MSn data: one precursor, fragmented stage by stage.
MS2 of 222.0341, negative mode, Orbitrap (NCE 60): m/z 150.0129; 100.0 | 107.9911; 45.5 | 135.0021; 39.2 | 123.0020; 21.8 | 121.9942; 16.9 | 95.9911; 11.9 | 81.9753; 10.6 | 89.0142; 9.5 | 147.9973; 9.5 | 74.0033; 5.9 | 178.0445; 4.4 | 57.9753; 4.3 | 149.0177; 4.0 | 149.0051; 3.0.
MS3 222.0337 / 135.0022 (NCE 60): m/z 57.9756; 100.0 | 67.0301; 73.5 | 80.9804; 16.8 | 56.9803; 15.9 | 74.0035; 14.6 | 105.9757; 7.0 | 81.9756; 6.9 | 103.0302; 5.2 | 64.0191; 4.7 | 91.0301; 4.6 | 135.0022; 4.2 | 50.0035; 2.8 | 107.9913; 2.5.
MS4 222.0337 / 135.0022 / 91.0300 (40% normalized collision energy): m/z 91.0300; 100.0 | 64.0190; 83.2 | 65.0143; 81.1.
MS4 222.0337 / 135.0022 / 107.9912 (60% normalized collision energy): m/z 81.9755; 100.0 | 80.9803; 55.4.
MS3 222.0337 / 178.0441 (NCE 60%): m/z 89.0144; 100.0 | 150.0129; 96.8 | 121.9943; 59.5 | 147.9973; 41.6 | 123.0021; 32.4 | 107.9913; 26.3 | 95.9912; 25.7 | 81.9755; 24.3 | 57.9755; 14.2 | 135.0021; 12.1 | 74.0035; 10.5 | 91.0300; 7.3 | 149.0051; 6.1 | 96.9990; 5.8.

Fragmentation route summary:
C9H8N3O2S-, minus C3H5NO2 gives C6H3N2S-, minus CS gives C5H3N2-
C9H8N3O2S-, minus C3H5NO2 gives C6H3N2S-, minus CHN gives C5H2NS-
C9H8N3O2S-, minus CO2 gives C8H8N3S-
State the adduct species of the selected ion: [M-H]-. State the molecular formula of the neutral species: C9H9N3O2S. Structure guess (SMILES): CC(Nc1ncnc2sccc12)C(=O)O.
